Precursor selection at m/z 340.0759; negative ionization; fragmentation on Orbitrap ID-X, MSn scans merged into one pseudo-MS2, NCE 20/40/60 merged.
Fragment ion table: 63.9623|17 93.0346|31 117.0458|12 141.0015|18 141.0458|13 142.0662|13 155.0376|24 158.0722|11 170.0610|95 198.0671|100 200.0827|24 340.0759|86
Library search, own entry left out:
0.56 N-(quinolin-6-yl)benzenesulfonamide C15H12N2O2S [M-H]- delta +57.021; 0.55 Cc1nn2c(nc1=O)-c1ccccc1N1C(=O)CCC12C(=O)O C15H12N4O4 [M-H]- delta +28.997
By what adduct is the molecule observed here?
[M-H]-
Formula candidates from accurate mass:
C17H15N3O3S (-0.7 ppm), C11H14F3N3O6 (-0.9 ppm), C10H20F4NO3PS (-1.7 ppm), C17H12F5NO (-2.1 ppm); 44 CHNOPSFCl formulas within 5 ppm
What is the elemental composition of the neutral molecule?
C17H15N3O3S
Peak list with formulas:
200.0827 C11H10N3O-; 198.0671 C11H8N3O-; 170.0610 C11H8NO-; 158.0722 C9H8N3-; 155.0376 C10H5NO-; 141.0458 C9H5N2-; 141.0015 C6H5O2S-; 63.9623 O2S-
What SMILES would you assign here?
Cn1nc(-c2ccccc2NS(=O)(=O)c2ccccc2)ccc1=O
